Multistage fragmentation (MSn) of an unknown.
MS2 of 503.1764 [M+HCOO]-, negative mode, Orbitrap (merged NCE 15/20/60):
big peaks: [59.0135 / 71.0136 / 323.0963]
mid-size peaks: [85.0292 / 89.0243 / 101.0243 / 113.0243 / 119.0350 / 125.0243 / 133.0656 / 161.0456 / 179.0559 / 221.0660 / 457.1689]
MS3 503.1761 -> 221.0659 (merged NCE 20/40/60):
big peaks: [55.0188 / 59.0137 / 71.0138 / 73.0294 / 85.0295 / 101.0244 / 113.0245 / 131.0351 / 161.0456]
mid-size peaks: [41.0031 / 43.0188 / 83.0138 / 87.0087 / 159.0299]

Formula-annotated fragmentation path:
C22H31O13- -(C14H18O6)-> C8H13O7-
Q: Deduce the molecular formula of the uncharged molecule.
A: C21H30O11
Q: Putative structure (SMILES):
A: C=CCc1ccc(OC2OC(COC3OC(CO)C(O)C(O)C3O)C(O)C(O)C2O)cc1
Q: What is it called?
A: 2-(hydroxymethyl)-6-[[3,4,5-trihydroxy-6-(4-prop-2-enylphenoxy)oxan-2-yl]methoxy]oxane-3,4,5-triol
